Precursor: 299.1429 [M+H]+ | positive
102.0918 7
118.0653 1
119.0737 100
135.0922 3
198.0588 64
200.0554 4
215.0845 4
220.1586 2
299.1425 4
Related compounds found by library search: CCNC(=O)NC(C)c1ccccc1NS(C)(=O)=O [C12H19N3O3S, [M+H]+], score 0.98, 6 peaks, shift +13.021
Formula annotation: C14H22N2O3S
Label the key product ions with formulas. 198.0588 C9H12NO2S+; 119.0737 C8H9N+; 102.0918 C5H12NO+
What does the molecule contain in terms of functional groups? amide, aniline nitrogen, sulfonamide, benzene ring
What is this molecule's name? N-[1-(2-methanesulfonamidophenyl)ethyl]-2-methylbutanamide
Translate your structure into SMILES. CCC(C)C(=O)NC(C)c1ccccc1NS(C)(=O)=O
Instrument: Bruker timsTOF Pro 2
Which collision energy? 20 eV
Collision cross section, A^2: 167.3
